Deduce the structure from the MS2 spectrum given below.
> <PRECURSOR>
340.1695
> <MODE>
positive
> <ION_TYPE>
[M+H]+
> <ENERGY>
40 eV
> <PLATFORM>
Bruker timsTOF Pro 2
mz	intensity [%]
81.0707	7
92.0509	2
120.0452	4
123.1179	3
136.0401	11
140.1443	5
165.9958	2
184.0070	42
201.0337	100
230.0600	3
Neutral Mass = 339.1617
Precursor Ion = C16H26N3O3S+
Fragments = 184.0070 C7H6NO3S+; 140.1443 C9H18N+; 123.1179 C9H15+; 120.0452 C7H6NO+; 81.0707 C6H9+
Formula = C16H25N3O3S
Rdbe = 6
Groups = amide, sulfonamide
Smiles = Cc1[nH]c(C(=O)N2CC3(CCC3)C2C(C)C)c(C)c1S(N)(=O)=O
Name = 2,4-dimethyl-5-[1-(propan-2-yl)-2-azaspiro[3.3]heptane-2-carbonyl]-1H-pyrrole-3-sulfonamide
